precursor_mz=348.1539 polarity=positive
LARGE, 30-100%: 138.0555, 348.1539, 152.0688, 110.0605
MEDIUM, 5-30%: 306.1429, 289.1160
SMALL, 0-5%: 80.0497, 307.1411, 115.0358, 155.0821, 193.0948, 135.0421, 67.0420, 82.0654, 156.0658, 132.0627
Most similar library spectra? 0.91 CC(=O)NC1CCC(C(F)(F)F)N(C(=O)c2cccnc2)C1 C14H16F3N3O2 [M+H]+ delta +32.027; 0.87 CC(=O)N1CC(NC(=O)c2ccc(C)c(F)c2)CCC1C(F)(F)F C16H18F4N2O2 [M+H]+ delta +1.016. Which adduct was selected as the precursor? [M+H]+. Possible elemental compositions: C18H22FN3OS (-0.4 ppm), C15H20F3N3O3 (+2.7 ppm), C17H21N3O5 (-4.3 ppm), C16H27FNO2PS (-5.2 ppm), C11H27FN3O4PS (+6.4 ppm); 62 CHNOPSFCl formulas within 10 ppm. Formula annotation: C15H20F3N3O3. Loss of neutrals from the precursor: C2H2O (ketene) to 306.1429. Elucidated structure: CCCc1nc(C(=O)N2CC(NC(C)=O)CCC2C(F)(F)F)co1. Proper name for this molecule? N-[1-(2-propyl-1,3-oxazole-4-carbonyl)-6-(trifluoromethyl)piperidin-3-yl]acetamide. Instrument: Bruker timsTOF Pro 2. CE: stepped 20/40/60 eV. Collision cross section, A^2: 172.2.
